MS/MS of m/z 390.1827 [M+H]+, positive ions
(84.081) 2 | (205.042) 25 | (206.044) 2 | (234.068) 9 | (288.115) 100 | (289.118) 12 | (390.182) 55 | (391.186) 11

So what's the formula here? C20H24FN3O4. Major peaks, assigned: 288.115 C15H15FN3O2+, 234.068 C11H9FN3O2+, 205.042 C10H6FN2O2+. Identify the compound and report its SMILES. O=C(c1nn(-c2ccccc2F)cc1O)N1CCC(OCC2CCCO2)CC1. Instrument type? Bruker timsTOF Pro 2. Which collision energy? 20 eV. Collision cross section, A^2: 190.8.
